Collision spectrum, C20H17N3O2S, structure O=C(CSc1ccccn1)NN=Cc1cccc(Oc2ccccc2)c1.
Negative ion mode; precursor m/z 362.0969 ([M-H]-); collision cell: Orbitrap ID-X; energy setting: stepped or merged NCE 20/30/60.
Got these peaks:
288.1143, 1.00; 93.0457, 0.61; 110.0068, 0.55; 93.0345, 0.21;
167.0279, 0.13; 362.0968, 0.12; 211.0883, 0.05
